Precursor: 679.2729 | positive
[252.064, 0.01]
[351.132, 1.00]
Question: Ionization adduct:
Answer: [2M+Na]+
Question: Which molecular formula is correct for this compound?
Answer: C18H20N2O4
Question: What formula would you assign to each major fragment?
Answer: 351.132 C18H20N2NaO4+
Question: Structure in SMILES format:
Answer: C(=O)(NC(C(=O)O)C(C)C)c1cccc(OCc2cccnc2)c1
Question: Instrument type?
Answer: Bruker timsTOF Pro 2
Question: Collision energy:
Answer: stepped 20/40/60 eV
Question: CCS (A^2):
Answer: 261.1
